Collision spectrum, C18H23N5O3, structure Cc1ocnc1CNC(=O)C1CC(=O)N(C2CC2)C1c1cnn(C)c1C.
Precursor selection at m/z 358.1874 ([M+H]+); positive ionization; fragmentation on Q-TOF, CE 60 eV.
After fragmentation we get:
[69.034,144] C4H5O+
[77.039,172]
[94.065,849] C6H8N+
[96.045,352] C5H6NO+
[104.050,147] C7H6N+
[106.066,146] C7H8N+
[107.061,248] C6H7N2+
[108.081,151] C7H10N+
[109.076,228] C6H9N2+
[122.061,184] C7H8NO+
[133.077,999] C8H9N2+
[135.092,682] C8H11N2+
[149.071,193] C8H9N2O+
[150.055,262] C8H8NO2+
[161.072,380] C9H9N2O+
[164.118,248] C9H14N3+
CCS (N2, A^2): 187.6
